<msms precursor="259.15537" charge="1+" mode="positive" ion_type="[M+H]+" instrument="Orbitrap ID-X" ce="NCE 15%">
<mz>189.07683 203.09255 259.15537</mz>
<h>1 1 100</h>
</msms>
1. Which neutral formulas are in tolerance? C14H18N4O (+0.1 ppm), C6H20ClFN8 (-1.0 ppm), C14H26S2 (+1.9 ppm), C11H19FN4O2 (-4.3 ppm)
2. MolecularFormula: C14H18N4O
3. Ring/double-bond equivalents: 8
4. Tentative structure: c1(NC(=O)C2CC2(C)C)cnc2c(c1)c(C)nn2C
